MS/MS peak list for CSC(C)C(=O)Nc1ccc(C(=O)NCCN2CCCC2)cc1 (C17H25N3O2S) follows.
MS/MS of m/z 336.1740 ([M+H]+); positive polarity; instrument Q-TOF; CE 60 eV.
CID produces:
Major, above 30% of base peak:
120.045 [C7H6NO+]; 146.061 [C9H8NO+]; 162.080 [C9H10N2O+]; 217.098 [C12H13N2O2+]
Moderate, 5-30%:
75.027 [C3H7S+]; 92.050 [C6H6N+]; 119.038 [C7H5NO+]; 121.028; 135.069 [C8H9NO+]; 161.084 [C10H11NO+]; 174.056 [C10H8NO2+]; 174.092 [C11H12NO+]; 189.102 [C11H13N2O+]
Minor, below 5%:
65.039 [C5H5+]; 72.081 [C4H10N+]; 91.041 [C6H5N+]; 98.096 [C6H12N+]; 164.071; 189.066 [C10H9N2O2+]; 218.096
